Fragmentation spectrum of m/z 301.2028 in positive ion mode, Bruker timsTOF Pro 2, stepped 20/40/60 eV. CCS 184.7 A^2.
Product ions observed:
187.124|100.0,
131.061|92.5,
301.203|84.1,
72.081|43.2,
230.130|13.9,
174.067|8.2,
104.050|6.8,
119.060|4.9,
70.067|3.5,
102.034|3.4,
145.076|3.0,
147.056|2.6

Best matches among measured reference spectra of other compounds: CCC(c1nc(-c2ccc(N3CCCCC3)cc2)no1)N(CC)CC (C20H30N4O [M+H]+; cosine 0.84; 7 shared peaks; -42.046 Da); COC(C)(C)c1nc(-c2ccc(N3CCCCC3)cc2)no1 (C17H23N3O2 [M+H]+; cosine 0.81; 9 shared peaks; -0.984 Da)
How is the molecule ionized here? [M+H]+
Formula: C17H24N4O
Write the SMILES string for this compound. CC(c1nc(-c2ccc(N3CCCCC3)cc2)no1)N(C)C
Which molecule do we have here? dimethyl[(1S)-1-{3-[4-(piperidin-1-yl)phenyl]-1,2,4-oxadiazol-5-yl}ethyl]amine
